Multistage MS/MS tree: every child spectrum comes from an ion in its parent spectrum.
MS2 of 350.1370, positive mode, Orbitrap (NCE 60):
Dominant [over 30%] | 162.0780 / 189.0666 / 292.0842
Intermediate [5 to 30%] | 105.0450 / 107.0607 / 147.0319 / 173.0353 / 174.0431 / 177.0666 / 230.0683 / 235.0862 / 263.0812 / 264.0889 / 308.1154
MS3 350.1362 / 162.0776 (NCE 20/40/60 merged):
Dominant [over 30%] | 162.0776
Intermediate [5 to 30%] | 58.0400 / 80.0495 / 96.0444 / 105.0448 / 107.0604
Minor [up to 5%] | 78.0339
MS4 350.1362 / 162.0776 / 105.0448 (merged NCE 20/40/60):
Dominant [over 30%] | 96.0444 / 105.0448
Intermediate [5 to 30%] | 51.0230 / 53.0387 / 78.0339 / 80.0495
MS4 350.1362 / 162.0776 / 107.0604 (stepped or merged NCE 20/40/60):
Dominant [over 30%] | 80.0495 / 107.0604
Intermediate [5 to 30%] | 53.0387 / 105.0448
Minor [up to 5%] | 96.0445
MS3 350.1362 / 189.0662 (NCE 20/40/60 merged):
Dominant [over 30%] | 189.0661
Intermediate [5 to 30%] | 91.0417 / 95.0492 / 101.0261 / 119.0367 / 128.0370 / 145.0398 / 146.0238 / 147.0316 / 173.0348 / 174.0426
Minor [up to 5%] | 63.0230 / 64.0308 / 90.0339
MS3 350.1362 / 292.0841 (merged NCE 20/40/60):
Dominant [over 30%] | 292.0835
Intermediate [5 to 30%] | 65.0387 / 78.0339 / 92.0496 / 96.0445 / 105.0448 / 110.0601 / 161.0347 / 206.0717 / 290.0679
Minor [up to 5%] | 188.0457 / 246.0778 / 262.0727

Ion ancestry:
C17H16N7O2+, minus C10H8N2O2 gives C7H8N5+, minus CH3N3 gives C6H5N2+
C17H16N7O2+, minus C10H8N2O2 gives C7H8N5+, minus CHN3 gives C6H7N2+
C17H16N7O2+, minus C7H7N5 gives C10H9N2O2+
C17H16N7O2+, minus C2H6N2 gives C15H10N5O2+
1. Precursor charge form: [M+H]+
2. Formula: C17H15N7O2
3. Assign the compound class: Organoheterocyclic compounds > Diazanaphthalenes > Benzodiazines
4. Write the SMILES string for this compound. COc1cc2ncnc(-n3nc(-c4ccccn4)nc3N)c2cc1OC
